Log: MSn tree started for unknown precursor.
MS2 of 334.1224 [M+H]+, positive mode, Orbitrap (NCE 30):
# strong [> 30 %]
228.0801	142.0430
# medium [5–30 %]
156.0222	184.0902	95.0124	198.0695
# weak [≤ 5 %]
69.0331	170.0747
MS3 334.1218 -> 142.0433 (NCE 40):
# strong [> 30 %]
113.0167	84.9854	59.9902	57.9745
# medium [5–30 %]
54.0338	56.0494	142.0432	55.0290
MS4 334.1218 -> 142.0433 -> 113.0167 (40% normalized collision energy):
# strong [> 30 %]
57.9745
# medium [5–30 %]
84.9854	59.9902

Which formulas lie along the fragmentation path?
C16H20N3O3S+ -(C11H12O3)-> C5H8N3S+ -(CH3N)-> C4H5N2S+
1. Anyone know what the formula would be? C16H19N3O3S
2. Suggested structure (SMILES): s1c(CC)nnc1NC(=O)C1(C)COC(c2ccccc2)OC1
